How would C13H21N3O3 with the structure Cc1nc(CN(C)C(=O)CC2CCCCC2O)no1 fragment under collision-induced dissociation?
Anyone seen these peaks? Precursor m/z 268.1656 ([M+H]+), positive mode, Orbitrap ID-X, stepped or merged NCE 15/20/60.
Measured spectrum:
**High** 44.0493 [C2H6N+] 95.0851 [C7H11+] 128.0814 [C5H10N3O+] 250.1550 [C13H20N3O2+]
**Mid** 55.0540 [C4H7+] 67.0539 [C5H7+] 79.0539 [C6H7+] 81.0695 [C6H9+] 123.0800 [C8H11O+] 268.1655 [C13H22N3O3+]
**Low** 86.0709 [C3H8N3+] 93.0695 [C7H9+]
